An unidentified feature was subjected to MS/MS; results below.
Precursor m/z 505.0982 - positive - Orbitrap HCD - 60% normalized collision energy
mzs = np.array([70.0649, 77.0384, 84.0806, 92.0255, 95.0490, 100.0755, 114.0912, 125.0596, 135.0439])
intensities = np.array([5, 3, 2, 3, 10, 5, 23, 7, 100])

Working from [M+H]+: M = 505.0982 - 1.0073 = 504.0909 Da.
Elemental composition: C23H25IN2O3, -0.1 ppm, RDBE 12.
With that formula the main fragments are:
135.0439 C8H7O2+, loss of C15H19IN2O; methylenedioxybenzyl or methoxybenzoyl
114.0912 C6H12NO+, loss of C17H14INO2
100.0755 C5H10NO+, loss of C18H16INO2; methylene-morpholinium
95.0490 C6H7O+, loss of C17H19IN2O2
92.0255 C6H4O+, loss of C17H22IN2O2
77.0384 C6H5+, loss of C17H21IN2O3; phenyl
70.0649 C4H8N+, loss of C19H18INO3
These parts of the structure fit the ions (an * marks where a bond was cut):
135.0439 *C(=O)c1ccc(OC)cc1
114.0912 *CCN1CCOCC1
100.0755 *CN1CCOCC1
95.0490 *Oc1ccc(*)cc1
Likely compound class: Indoles and derivatives / Benzoylindoles
Output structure c1cc(C(=O)c2c(C)n(CCN3CCOCC3)c3cc(I)ccc23)ccc1OC, formula C23H25IN2O3.
